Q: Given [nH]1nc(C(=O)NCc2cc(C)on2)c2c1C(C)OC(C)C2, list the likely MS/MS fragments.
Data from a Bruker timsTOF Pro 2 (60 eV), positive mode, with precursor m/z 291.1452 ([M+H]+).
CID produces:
[
67.018 48 <C4H3O+>
77.038 31
80.049 18 <C5H6N+>
135.055 100 <C7H7N2O+>
179.082 6 <C9H11N2O2+>
]
